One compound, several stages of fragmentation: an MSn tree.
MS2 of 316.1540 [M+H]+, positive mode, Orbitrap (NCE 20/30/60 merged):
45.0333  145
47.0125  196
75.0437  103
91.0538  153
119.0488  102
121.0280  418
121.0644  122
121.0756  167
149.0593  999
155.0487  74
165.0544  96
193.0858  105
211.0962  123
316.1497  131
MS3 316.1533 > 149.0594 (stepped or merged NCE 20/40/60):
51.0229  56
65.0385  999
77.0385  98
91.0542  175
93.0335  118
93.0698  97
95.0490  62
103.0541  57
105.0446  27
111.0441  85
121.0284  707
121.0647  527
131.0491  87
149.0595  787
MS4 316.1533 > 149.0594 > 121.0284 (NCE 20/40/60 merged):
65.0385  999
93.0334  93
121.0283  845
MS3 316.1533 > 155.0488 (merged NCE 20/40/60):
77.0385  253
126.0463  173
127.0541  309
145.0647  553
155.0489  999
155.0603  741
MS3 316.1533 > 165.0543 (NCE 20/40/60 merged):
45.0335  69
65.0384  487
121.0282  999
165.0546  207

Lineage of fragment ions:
C18H22NO4+ -(C9H13NO2)-> C9H9O2+ -(C2H4)-> C7H5O2+
C18H22NO4+ -(C7H15NO3)-> C11H7O+
C18H22NO4+ -(C9H13NO)-> C9H9O3+
What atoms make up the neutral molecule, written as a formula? C18H21NO4
Deduced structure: COc1ccc(C2(CNC(=O)c3ccco3)CCOCC2)cc1
